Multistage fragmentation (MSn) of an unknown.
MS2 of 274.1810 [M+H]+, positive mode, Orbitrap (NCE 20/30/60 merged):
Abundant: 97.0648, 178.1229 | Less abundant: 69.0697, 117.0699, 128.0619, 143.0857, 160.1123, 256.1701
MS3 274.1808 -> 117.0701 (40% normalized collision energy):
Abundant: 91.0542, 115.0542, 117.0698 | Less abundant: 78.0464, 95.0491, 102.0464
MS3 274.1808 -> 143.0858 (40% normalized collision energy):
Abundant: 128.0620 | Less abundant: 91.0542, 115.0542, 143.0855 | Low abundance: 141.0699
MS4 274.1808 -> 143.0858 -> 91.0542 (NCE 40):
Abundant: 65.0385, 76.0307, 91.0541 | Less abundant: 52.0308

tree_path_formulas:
C17H24NO2+ -(C8H15NO2)-> C9H9+
C17H24NO2+ -(C6H13NO2)-> C11H11+ -(C4H4)-> C7H7+
{"formula": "C17H23NO2", "smiles": "CC1(C)CC1C(=O)NCC1CCC(c2ccccc2)O1"}
